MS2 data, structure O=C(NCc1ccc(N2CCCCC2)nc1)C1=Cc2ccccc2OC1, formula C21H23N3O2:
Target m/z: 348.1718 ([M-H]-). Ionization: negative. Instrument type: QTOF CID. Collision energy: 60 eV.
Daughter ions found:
strong (>30%): 131.050 [C9H7O-]
medium (5-30%): 93.037 [C6H5O-] 103.053 [C8H7-] 130.042 [C7H4N3-]
Collision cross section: 199.7
